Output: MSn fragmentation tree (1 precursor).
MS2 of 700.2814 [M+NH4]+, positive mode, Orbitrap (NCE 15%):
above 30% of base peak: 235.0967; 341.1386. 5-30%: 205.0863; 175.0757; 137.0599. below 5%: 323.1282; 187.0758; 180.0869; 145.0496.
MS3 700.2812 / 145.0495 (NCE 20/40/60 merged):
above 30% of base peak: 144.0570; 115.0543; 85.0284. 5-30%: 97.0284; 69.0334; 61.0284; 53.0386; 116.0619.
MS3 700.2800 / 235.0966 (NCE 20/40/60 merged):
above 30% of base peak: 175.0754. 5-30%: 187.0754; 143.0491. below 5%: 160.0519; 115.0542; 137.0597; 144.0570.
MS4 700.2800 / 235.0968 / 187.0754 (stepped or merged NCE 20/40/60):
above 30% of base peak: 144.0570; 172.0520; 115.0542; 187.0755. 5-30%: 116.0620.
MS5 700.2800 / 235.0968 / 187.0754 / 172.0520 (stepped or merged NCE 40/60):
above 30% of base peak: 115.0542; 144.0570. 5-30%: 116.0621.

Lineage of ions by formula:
C32H46NO16+, minus C26H37NO12 gives C6H9O4+
C32H46NO16+, minus C19H31NO12 gives C13H15O4+, minus CH4O2 gives C12H11O2+, minus CH3 gives C11H8O2+
{"formula": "C32H42O16", "class": "Lignans, neolignans and related compounds / Lignan glycosides", "smiles": "C1(O)C(O)C(CO)OC(Oc2ccc(C3OCC4C(c5ccc(OC6OC(CO)C(O)C(O)C6O)c(OC)c5)OCC34)cc2OC)C1O", "name": "Pinoresinol diglucoside", "reported_from": "Eucommia ulmoides, Sedum sarmentosum and 1 more"}
